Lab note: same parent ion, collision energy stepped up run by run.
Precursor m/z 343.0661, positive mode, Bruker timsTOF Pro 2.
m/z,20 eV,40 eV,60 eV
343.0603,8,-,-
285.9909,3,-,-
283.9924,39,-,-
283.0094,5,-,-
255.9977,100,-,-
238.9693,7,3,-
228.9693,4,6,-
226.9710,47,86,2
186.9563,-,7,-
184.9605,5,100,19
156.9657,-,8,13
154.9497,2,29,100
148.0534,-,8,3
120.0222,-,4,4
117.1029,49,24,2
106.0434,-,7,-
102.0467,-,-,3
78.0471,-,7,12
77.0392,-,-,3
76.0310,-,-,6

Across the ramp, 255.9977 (C10H11BrNO2+) is the base peak at the low end and 154.9497 (C6H4Br+) at the high end.
adduct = [M+H]+
fragments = 283.9924 C11H11BrNO3+, 255.9977 C10H11BrNO2+, 226.9710 C9H8BrO2+, 184.9605 C7H6BrO+, 156.9657 C6H6Br+, 154.9497 C6H4Br+, 117.1029 C5H13N2O+, 78.0471 C6H6+
formula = C14H19BrN2O3
smiles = CC(C)NC(=O)CNC(=O)CCOc1cccc(Br)c1
